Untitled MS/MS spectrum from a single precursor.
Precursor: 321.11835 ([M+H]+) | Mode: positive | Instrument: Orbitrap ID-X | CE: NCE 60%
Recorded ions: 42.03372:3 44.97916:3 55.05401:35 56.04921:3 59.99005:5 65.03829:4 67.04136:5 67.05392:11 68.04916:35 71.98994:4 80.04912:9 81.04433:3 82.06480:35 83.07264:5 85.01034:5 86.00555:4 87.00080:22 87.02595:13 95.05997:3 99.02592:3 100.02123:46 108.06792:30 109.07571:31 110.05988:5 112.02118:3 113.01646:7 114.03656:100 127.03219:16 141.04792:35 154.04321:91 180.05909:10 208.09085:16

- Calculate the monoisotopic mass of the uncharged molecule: 320.1107
- Ion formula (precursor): C15H18FN4OS+
- Give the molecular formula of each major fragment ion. 154.04321 C6H8N3S+, 87.00080 C2H3N2S+, 82.06480 C5H8N+, 68.04916 C4H6N+, 55.05401 C4H7+
- Peak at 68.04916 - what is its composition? C4H6N+
- Neutral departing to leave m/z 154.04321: C9H10FNO
- What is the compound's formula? C15H17FN4OS
- Number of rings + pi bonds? 9
- What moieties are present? aniline nitrogen, pyridine, pyrrolidine, aryl fluoride
- What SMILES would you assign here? Fc1ccc(OCC2CCN(c3nc(C4CC4)ns3)C2)nc1
